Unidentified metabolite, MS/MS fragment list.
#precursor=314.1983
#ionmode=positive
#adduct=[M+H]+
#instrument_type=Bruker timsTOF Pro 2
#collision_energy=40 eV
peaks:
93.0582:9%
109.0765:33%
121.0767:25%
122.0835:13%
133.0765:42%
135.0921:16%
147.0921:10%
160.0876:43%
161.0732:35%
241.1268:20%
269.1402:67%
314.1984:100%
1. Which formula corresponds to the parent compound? C17H23N5O
2. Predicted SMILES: Cc1cc(N2CCCC(c3n[nH]cc3C(=O)N(C)C)C2)ccn1
